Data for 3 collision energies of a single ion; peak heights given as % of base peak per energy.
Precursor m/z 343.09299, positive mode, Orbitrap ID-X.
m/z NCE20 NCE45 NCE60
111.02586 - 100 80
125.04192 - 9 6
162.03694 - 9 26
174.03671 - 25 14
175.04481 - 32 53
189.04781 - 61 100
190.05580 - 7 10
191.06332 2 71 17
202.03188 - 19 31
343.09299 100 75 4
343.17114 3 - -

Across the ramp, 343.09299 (C18H19N2OS2+) is the base peak at the low end and 189.04781 (C10H9N2S+) at the high end.
- What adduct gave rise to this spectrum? [M+H]+
- Exercise: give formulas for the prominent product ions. 202.03188 C11H8NOS+, 191.06332 C10H11N2S+, 189.04781 C10H9N2S+, 175.04481 C10H9NS+, 174.03671 C10H8NS+, 162.03694 C9H8NS+, 111.02586 C6H7S+
- What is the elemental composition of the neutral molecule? C18H18N2OS2
- Best-matching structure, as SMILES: Cc1ccsc1CCC(=O)NCc1ccnc(-c2ccsc2)c1
